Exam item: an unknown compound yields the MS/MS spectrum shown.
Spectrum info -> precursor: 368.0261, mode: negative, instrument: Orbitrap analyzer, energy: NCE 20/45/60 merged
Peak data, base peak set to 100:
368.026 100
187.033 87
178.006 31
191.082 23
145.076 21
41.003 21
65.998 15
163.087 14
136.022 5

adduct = [M-H]-
formula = C18H12ClN3O2S
smiles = N#Cc1c(NC(=O)c2cc(-c3ccccc3Cl)on2)sc2c1CCC2
